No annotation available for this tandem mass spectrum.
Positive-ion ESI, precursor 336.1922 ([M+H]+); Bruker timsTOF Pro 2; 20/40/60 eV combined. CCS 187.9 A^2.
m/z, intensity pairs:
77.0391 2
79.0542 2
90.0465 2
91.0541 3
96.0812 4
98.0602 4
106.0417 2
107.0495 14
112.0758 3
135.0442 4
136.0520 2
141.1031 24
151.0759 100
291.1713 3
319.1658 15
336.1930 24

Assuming [M+H]+, what neutral mass results? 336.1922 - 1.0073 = 335.1849 Da.
Of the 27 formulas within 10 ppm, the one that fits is C17H25N3O4 (+1.2 ppm, RDBE 7).
Fragment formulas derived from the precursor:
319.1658 C17H23N2O4+, loss of ammonia (H3N)
151.0759 C9H11O2+, loss of C8H15N3O2
141.1031 C7H13N2O+, loss of C10H13NO3
135.0442 C8H7O2+, loss of C9H19N3O2
107.0495 C7H7O+, loss of C10H19N3O3; hydroxybenzyl
Annotated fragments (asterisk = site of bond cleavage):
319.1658 *C(=O)C1CCN(CC(=O)NCc2ccc(OC)c(OC)c2)CC1
151.0759 *Cc1ccc(OC)c(OC)c1
141.1031 *CN1CCC(C(N)=O)CC1
135.0442 *c1ccc(OC)c(OC)c1
Record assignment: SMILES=COc1ccc(CNC(=O)CN2CCC(C(N)=O)CC2)cc1OC; formula=C17H25N3O4
